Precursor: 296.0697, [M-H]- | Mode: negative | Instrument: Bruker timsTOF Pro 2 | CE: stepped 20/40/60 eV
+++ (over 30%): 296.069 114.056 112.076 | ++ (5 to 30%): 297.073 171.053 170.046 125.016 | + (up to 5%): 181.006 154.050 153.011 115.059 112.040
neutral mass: 297.0768
precursor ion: C14H15ClNO4-
fragments: 171.053 C7H9NO4-, 170.046 C7H8NO4-, 154.050 C7H8NO3-, 125.016 C7H6Cl-, 114.056 C5H8NO2-, 112.076 C6H10NO-
formula: C14H16ClNO4
rdbe: 7
groups: carboxylic acid, amide, benzene ring, pyrrolidine, aryl chloride
name: 1-{2-[(2-chlorophenyl)methoxy]acetyl}pyrrolidine-2-carboxylic acid
smiles: N1(C(=O)COCc2ccccc2Cl)CCCC1C(=O)O
